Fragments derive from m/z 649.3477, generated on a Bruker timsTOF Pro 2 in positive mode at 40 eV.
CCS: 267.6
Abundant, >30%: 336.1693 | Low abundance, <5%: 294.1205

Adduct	[2M+Na]+
Formula	C18H23N3O2
Fragments	336.1693 C18H23N3NaO2+
